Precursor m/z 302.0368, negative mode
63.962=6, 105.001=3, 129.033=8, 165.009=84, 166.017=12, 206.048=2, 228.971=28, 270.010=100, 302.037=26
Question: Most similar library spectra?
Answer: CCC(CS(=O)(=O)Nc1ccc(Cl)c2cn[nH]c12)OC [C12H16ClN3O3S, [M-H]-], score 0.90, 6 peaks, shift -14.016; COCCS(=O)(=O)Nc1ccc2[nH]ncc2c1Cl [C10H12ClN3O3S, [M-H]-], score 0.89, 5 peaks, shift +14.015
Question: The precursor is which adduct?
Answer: [M-H]-
Question: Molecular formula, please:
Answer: C11H14ClN3O3S
Question: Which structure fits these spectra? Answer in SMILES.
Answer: COC(C)CS(=O)(=O)Nc1cc(Cl)cc2cn[nH]c12
Question: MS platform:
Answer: Orbitrap ID-X
Question: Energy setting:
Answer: stepped or merged NCE 20/30/60
